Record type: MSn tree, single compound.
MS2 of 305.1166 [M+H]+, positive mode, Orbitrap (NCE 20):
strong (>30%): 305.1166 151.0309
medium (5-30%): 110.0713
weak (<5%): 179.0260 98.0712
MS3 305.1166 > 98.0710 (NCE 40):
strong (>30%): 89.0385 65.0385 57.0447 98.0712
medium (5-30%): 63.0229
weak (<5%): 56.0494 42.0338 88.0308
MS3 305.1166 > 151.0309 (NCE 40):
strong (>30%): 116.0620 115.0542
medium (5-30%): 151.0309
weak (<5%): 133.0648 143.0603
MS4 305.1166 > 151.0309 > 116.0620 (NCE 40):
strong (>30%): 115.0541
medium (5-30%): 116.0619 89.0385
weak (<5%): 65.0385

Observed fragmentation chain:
C15H18ClN4O+ -(C11H10ClNO)-> C4H8N3+
C15H18ClN4O+ -(C6H10N4O)-> C9H8Cl+ -(Cl)-> C9H8+
Neutral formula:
C15H17ClN4O
Enter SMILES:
Cc1nnc(CNC(=O)C2(c3ccc(Cl)cc3)CC2)n1C
